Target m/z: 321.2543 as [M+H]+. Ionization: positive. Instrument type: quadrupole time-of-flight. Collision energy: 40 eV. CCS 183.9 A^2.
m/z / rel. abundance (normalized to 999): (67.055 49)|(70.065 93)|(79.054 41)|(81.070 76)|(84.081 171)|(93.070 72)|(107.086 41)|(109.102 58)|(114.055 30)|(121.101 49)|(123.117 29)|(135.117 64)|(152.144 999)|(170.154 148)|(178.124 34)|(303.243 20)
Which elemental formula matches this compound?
C19H32N2O2
Which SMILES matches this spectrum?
O=C(NCC1CC2CCC1C2)N1CCC(O)C(C2CCCC2)C1
